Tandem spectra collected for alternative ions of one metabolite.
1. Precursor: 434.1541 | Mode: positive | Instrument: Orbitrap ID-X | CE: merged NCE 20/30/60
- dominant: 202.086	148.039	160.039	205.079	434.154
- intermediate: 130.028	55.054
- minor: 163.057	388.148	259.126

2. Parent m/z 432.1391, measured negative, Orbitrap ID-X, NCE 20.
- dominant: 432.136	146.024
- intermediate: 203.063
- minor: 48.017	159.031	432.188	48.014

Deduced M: 433.1468 from 434.1541 as [M+H]+; 433.1464 from 432.1391 as [M-H]-.
formula: C24H23N3O3S
smiles: Cc1ccc(-c2nc(NC(=O)C(C(C)C)N3C(=O)c4ccccc4C3=O)sc2C)cc1
name: 2-(1,3-dioxo-1,3-dihydro-2H-isoindol-2-yl)-3-methyl-N-[5-methyl-4-(4-methylphenyl)-1,3-thiazol-2-yl]butanamide
